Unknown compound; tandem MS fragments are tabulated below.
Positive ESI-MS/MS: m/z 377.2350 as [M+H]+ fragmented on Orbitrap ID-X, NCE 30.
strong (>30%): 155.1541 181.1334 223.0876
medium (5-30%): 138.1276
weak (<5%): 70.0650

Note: [M+H]+ assumed; M = 377.2350 - 1.0073 = 376.2277 Da.
My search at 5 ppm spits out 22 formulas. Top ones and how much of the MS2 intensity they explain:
C21H33N2O2P -0.6 ppm, 100%
C20H29FN4O2 +0.7 ppm, 100%
C13H29FN10S -1.1 ppm, 85%
C22H33ClN2O -1.1 ppm, 100%
C23H28N4O +3.8 ppm, 100%
C20H29FN4O2 and C23H28N4O explain the fragments about equally well. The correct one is C20H29FN4O2 (+0.7 ppm, RDBE 8).
Peak-by-peak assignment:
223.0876 C11H12FN2O2+, loss of C9H18N2
181.1334 C10H17N2O+, loss of C10H13FN2O
155.1541 C9H19N2+, loss of C11H11FN2O2
138.1276 C9H16N+, loss of C11H14FN3O2
70.0650 C4H8N+, loss of C16H22FN3O2; pyrrolinium (proline/pyrrolidine immonium)
Each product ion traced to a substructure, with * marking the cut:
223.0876 *C(=O)Nc1cc(F)cc(N2CCOCC2)c1
181.1334 *C(=O)N1CCC(C2CCCN2)CC1
155.1541 *N1CCC(C2CCCN2)CC1
138.1276 *CCC(CC*)C1CCCN1
Match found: C20H29FN4O2 / O=C(Nc1cc(F)cc(N2CCOCC2)c1)N1CCC(C2CCCN2)CC1
Without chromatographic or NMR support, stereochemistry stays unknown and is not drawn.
